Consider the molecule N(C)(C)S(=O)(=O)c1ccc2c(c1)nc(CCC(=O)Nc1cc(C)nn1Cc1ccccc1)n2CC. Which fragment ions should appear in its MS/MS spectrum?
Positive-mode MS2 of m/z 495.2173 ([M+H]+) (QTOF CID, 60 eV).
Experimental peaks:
strong (>30%): 91.055 [C7H7+] 200.095 308.107 [C14H18N3O3S+]
medium (5-30%): 159.092 [C10H11N2+] 172.100 [C11H12N2+] 175.088 223.054
weak (<5%): 172.064 263.155 266.097 280.076 310.104
